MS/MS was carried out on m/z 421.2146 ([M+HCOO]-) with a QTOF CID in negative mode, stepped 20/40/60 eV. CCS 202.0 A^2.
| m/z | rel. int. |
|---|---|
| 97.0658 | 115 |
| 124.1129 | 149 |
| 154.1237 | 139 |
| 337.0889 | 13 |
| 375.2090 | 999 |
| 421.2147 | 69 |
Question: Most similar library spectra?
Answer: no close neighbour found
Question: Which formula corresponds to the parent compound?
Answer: C21H29FN2O3
Question: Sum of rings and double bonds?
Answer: 8
Question: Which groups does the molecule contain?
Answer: urea; benzene ring; aryl fluoride
Question: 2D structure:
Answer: C1CCCC12COCCN(C(=O)NC1CCOC(c3ccc(F)cc3)C1)C2
Question: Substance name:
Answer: N-[2-(4-fluorophenyl)oxan-4-yl]-7-oxa-10-azaspiro[4.6]undecane-10-carboxamide
